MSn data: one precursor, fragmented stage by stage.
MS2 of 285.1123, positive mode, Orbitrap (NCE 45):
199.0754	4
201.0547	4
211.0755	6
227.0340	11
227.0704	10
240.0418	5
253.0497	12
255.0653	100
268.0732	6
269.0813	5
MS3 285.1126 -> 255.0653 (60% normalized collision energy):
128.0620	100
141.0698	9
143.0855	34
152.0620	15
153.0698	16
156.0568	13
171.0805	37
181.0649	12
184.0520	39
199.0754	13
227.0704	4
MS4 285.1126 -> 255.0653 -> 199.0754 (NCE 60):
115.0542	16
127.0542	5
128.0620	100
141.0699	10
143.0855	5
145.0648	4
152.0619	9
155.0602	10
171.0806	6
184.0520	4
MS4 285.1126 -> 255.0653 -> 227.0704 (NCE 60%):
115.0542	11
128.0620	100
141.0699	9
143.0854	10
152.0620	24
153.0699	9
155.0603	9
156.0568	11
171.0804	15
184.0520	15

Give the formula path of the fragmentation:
C17H17O4+ -(C2H6)-> C15H11O4+ -(C2O2)-> C13H11O2+
C17H17O4+ -(C2H6)-> C15H11O4+ -(CO)-> C14H11O3+
adduct	[M+H]+
formula	C17H16O4
class	Phenylpropanoids and polyketides > Coumarins and derivatives > Furanocoumarins
smiles	O=c1ccc2c(OC)c3ccoc3c(C(C)(C)C=C)c2o1
name	Furopinnarin
reported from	Ruta pinnata
